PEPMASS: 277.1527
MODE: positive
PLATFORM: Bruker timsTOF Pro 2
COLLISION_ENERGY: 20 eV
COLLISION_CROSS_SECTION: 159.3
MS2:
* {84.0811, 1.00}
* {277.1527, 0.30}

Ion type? [M+H-H2O]+
Uncharged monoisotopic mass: 294.1555
Which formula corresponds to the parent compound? C13H21F3N2O2
What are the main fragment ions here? 84.0811 C5H10N+
In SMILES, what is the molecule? C1C(NC(=O)NC(C2CCCC2)C(F)(F)F)CC1(C)O
